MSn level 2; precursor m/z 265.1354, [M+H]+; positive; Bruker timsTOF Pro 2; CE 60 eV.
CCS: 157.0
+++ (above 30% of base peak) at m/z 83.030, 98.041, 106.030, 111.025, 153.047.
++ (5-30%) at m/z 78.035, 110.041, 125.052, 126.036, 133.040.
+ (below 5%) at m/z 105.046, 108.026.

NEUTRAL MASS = 264.1274
PRECURSOR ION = C14H18FN2O2+
FRAGMENTS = 153.047 C7H6FN2O+, 125.052 C6H6FN2+, 110.041 C6H5FN+
FORMULA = C14H17FN2O2
RDBE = 7
GROUPS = aniline nitrogen; benzene ring; aryl fluoride
NAME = 4-fluoro-N-(3-propyloxolan-3-yl)-1,3-benzoxazol-2-amine
SMILES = c1cc(F)c2nc(NC3(CCC)CCOC3)oc2c1
